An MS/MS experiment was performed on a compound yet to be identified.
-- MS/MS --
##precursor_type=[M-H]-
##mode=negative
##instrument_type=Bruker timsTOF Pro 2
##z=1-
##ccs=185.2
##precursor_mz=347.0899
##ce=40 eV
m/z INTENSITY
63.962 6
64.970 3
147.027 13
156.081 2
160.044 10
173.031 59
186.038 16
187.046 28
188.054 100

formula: C17H20N2O2S2
smiles: Cc1nc(-c2ccccc2)sc1CS(=O)(=O)CCC(C)(C)C#N
